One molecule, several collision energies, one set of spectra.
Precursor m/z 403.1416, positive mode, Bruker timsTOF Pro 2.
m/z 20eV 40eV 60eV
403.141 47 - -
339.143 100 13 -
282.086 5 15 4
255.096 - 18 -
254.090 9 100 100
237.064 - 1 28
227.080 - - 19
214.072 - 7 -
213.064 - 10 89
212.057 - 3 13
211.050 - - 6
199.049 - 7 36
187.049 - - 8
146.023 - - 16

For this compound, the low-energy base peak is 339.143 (C16H18F3N4O+) and the high-energy base peak is 254.090 (C12H11F3N3+).
adduct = [M+H]+
fragments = 339.143 C16H18F3N4O+, 282.086 C13H11F3N3O+, 254.090 C12H11F3N3+, 237.064 C12H8F3N2+
formula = C17H21F3N4O2S
smiles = Cc1nn(-c2ccc(C(F)(F)F)cn2)c(C)c1CC(=O)NCC(C)S(C)=O
name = 2-{3,5-dimethyl-1-[5-(trifluoromethyl)pyridin-2-yl]-1H-pyrazol-4-yl}-N-(2-methanesulfinylpropyl)acetamide
